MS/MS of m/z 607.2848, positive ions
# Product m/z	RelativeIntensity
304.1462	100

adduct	[2M+H]+
formula	C16H18FN3O2
instrument	Bruker timsTOF Pro 2
collision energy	20 eV
ccs	226.7
